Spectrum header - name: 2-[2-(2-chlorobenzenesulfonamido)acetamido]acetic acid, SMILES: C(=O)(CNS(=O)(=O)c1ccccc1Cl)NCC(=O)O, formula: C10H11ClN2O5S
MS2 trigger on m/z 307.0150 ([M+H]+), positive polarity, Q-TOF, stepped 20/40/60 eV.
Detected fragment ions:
110.9997  100 = C6H4Cl+
203.9884  64 = C7H7ClNO2S+
174.9619  45 = C6H4ClO2S+
75.0231  19 = C6H3+
261.0100  18 = C9H10ClN2O3S+
139.0063  12
76.0393  8 = C2H6NO2+
74.0152  5 = C6H2+
233.0154  3 = C8H10ClN2O2S+
158.9672  3 = C6H4ClOS+
231.9835  3 = C8H7ClNO3S+
